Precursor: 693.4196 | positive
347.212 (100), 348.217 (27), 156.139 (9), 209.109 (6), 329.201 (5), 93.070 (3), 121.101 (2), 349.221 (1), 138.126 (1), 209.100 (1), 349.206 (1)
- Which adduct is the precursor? [2M+H]+
- What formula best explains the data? C20H27FN2O2
- Which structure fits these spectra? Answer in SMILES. CC1(C)CC2(CO1)CC(NC(=O)NC1CC(c3cccc(F)c3)C1)C2
- MS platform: Bruker timsTOF Pro 2
- Collision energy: 40 eV
- CCS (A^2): 285.7
